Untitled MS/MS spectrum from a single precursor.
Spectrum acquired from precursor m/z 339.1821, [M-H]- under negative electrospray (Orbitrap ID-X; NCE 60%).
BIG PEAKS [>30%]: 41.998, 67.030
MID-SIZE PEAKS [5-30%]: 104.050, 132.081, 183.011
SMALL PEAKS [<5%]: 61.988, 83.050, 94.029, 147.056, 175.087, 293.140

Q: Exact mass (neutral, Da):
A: 340.1899
Q: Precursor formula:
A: C19H23N4O2-
Q: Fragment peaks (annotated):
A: 132.081 C9H10N-; 104.050 C7H6N-; 83.050 C5H7O-; 67.030 C3H3N2-; 41.998 CNO-
Q: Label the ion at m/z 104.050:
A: C7H6N-
Q: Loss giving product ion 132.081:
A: C10H13N3O2
Q: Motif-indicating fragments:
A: 41.998 = cyanate
Q: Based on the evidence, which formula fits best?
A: C19H24N4O2
Q: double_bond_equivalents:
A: 10
Q: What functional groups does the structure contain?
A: amide; alcohol; pyridine; pyrazole
Q: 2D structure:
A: O=C(NC1CC(Cn2cccn2)CC1O)c1ccc(C2CCC2)nc1
